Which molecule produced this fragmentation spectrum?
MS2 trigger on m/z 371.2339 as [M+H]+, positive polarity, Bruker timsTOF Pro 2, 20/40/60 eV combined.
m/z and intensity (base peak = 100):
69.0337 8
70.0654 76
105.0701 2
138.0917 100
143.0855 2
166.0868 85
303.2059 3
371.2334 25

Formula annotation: C22H30N2O3. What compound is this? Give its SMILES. Cc1ccccc1C1(CNC(=O)C2CCCN2C(=O)C2CC2)CCOCC1.
